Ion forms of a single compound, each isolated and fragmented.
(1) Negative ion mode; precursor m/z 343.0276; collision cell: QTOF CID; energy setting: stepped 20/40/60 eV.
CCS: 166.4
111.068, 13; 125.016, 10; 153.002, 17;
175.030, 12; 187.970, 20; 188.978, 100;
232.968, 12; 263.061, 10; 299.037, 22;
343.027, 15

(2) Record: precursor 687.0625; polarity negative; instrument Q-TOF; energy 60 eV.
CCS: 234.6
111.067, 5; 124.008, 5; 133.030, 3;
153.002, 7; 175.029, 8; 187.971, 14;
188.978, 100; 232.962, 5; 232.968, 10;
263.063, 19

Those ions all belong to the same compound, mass 344.0349 from 343.0276 as [M-H]-, 344.0349 from 687.0625 as [2M-H]-.
- What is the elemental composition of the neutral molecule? C12H13ClN4O4S
- MS2 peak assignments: from the [M-H]- precursor, 299.037 C11H12ClN4O2S-, 188.978 C7H6ClO2S-, 175.030 C4H7N4O2S-, 153.002 C7H5O2S-, 111.068 C4H7N4-
- Top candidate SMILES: c1(S(=O)(=O)Nc2nnn(C)c2C)cc(Cl)c(C)c(C(=O)O)c1
- So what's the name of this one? 3-chloro-5-[(1,5-dimethyl-1H-1,2,3-triazol-4-yl)sulfamoyl]-2-methylbenzoic acid
